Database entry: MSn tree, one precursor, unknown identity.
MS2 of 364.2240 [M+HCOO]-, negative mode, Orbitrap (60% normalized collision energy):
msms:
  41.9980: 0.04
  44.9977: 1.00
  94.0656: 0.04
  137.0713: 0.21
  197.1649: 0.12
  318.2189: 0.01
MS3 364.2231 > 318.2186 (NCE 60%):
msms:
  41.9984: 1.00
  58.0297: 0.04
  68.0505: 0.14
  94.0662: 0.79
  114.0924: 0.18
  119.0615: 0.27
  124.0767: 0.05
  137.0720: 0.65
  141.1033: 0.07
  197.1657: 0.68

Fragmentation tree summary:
C19H30N3O4- -(CH2O2)-> C18H28N3O2-
FORMULA	C18H29N3O2
SMILES	CCCCNC(=O)CC1CCN(C(=O)c2[nH]c(C)cc2C)CC1
